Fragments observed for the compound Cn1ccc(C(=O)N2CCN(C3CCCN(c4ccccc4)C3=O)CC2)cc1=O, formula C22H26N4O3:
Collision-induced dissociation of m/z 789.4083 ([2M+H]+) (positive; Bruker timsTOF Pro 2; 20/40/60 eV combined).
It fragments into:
strong (>30%): 395.208 [C22H27N4O3+]
medium (5-30%): 146.097 [C10H12N+] 274.155 [C15H20N3O2+]
CCS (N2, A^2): 270.1
